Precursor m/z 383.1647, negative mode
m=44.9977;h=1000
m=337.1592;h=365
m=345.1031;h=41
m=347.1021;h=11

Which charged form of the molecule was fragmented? [M+HCOO]-
Candidate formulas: C17H26N2O3S (+0.2 ppm), C7H22ClF3N10 (-1.3 ppm), C14H27FN2O4S (-3.1 ppm), C11H27N6O2PS (+3.3 ppm); 22 CHNOPSFCl formulas within 5 ppm
Top-ranked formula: C17H26N2O3S
Fragmentation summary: 337.1592 C17H25N2O3S-
Losses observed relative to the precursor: CH2O2 (formic acid from the adduct) to 337.1592
What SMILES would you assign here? CCN(CC)S(=O)(=O)c1ccc(C(=O)NC2CCCCC2)cc1
So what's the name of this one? N-cyclohexyl-4-(diethylsulfamoyl)benzamide
Instrument: Orbitrap ID-X
Which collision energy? NCE 15%
